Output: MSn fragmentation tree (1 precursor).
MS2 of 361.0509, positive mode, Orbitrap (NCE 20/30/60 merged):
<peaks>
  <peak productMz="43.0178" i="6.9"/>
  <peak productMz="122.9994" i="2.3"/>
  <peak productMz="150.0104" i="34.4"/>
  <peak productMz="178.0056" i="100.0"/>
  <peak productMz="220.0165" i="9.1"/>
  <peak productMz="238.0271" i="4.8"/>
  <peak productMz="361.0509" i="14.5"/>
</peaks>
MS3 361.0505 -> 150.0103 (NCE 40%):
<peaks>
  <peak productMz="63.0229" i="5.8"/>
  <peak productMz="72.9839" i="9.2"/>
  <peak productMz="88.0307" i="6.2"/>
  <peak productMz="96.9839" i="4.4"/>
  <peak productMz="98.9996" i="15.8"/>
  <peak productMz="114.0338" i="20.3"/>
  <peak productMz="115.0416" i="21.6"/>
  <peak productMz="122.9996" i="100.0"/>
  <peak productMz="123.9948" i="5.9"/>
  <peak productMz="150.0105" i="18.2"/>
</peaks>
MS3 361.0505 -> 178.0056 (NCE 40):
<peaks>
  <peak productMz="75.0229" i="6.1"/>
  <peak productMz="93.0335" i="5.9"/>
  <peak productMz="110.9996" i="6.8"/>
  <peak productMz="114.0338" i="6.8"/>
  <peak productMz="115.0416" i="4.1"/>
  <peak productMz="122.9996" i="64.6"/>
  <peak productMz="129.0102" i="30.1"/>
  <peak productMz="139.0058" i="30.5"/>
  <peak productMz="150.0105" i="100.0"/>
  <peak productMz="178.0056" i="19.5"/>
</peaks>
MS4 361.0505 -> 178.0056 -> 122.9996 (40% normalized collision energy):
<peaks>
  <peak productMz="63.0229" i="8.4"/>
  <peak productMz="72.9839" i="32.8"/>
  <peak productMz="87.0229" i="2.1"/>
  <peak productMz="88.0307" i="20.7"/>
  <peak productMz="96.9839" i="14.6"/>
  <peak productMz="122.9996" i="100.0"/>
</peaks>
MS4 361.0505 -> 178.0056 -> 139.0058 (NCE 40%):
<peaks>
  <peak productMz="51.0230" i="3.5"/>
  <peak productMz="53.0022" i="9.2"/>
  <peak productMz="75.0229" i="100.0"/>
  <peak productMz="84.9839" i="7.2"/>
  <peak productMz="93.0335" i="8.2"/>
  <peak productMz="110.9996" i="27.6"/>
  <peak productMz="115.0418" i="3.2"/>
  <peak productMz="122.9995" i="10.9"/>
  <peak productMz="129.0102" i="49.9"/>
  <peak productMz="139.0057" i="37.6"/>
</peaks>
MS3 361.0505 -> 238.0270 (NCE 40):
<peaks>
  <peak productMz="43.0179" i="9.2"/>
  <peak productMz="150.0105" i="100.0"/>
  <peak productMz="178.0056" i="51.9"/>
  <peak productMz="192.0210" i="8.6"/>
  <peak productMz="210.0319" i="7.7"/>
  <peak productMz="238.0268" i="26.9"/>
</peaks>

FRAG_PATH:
C18H15Cl2N2O2+ -(C10H10ClNO2)-> C8H5ClN+
C18H15Cl2N2O2+ -(C9H10ClNO)-> C9H5ClNO+ -(C2HNO)-> C7H4Cl+
C18H15Cl2N2O2+ -(C9H10ClNO)-> C9H5ClNO+ -(ClH4)-> C9HNO+
1. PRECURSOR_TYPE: [M+H]+
2. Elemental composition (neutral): C18H14Cl2N2O2
3. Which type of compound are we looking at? Benzene and substituted derivatives / Anilides
4. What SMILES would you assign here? Cc1onc(-c2ccccc2Cl)c1C(=O)N(C)c1ccc(Cl)cc1
5. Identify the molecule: TGR5 Receptor Agonist
